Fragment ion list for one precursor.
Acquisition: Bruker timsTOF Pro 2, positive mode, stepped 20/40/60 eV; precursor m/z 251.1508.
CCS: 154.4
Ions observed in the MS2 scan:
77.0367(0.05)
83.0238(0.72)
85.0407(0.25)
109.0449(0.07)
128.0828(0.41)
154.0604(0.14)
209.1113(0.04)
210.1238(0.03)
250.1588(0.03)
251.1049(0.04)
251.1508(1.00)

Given [M+H-CH3OH]+, one obtains M = 251.1508 + 31.0189 = 282.1697 Da.
Of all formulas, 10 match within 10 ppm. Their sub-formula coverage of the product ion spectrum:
C13H22N4O3 +1.9 ppm, 92%
C10H23FN4O4 -2.1 ppm, 40%
C11H27N2O4P -3.9 ppm, 40%
C12H27ClN2O3 -4.5 ppm, 25%
C13H22N4O3 was retained as the molecular formula: +1.9 ppm, RDBE 5, best fragment agreement.
Observed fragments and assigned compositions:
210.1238 C10H16N3O2+, loss of acetonitrile (C2H3N)
154.0604 C6H8N3O2+, loss of C6H11N
128.0828 C5H10N3O+, loss of C7H9NO
85.0407 C3H5N2O+, loss of C9H14N2O
83.0238 C3H3N2O+, loss of C9H16N2O
77.0367 C6H5+, loss of C6H14N4O2
Parts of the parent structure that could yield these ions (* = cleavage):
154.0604 *C(=O)N(C)Cc1nc(C)no1
128.0828 *N(C)Cc1nc(C)no1
85.0407 *c1nc(C)no1
83.0238 *c1nc(C)no1
Output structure COC1CCCC(NC(=O)N(C)Cc2nc(C)no2)C1, formula C13H22N4O3.
